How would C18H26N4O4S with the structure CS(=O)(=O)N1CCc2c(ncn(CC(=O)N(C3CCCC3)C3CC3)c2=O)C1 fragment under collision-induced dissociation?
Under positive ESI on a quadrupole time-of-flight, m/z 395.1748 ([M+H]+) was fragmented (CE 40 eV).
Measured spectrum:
strong (>30%): 162.0670 [C8H8N3O+] 190.0619 [C9H8N3O2+] 242.0595 [C9H12N3O3S+] 270.0549
medium (5-30%): 126.1286 [C8H16N+] 134.0718 [C7H8N3+] 164.0813 [C8H10N3O+] 214.0649
weak (<5%): 107.0614 [C6H7N2+] 124.1132 [C8H14N+] 135.0803 [C9H11O+] 244.0556 272.0525
Ion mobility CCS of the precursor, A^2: 199.8
